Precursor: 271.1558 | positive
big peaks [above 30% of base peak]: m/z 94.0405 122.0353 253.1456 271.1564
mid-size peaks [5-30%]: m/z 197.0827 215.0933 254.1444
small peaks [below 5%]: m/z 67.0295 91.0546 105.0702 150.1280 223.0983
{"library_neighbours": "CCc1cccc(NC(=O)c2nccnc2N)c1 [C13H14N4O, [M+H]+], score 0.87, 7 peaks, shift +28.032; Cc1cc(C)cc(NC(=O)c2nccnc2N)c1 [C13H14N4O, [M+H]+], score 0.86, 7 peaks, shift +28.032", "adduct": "[M+H]+", "candidate_formulas": "C15H18N4O (+1.7 ppm), C10H18F4N4 (+6.5 ppm), C11H24ClFN2O2 (-9.3 ppm); 16 CHNOPSFCl formulas within 10 ppm", "formula": "C15H18N4O", "fragments": "253.1456 C15H17N4+; 215.0933 C11H11N4O+; 197.0827 C11H9N4+; 122.0353 C5H4N3O+; 94.0405 C4H4N3+; 91.0546 C7H7+", "rdbe": "9", "smiles": "CCC(C)c1ccc(NC(=O)c2nccnc2N)cc1", "name": "3-amino-N-[4-(butan-2-yl)phenyl]pyrazine-2-carboxamide", "instrument": "Bruker timsTOF Pro 2", "collision_energy": "stepped 20/40/60 eV", "ccs": "175.9"}
